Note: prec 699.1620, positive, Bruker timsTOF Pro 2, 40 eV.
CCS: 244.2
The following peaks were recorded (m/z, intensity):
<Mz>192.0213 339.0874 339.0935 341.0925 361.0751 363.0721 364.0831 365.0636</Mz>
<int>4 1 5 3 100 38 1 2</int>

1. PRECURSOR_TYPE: [2M+Na]+
2. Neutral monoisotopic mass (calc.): 338.0856
3. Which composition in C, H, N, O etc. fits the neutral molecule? C16H19ClN2O2S
4. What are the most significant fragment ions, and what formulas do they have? 192.0213 C10H7ClNO+
5. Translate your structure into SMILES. CN(C(=O)c1c(Cl)c2ccccc2n1C)C1CCS(=O)CC1
